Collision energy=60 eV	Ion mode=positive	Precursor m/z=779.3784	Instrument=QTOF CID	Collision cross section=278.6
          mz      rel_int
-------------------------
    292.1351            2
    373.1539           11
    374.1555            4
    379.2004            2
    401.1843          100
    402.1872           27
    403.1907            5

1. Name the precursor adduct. [2M+Na]+
2. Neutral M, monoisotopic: 378.1943
3. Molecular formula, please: C23H26N2O3
4. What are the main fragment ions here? 401.1843 C23H26N2NaO3+
5. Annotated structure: Cc1ccc(C(=O)N2CCOCC2)cc1NC(=O)C1(c2ccccc2)CCC1
6. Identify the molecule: N-[2-methyl-5-(morpholine-4-carbonyl)phenyl]-1-phenylcyclobutane-1-carboxamide
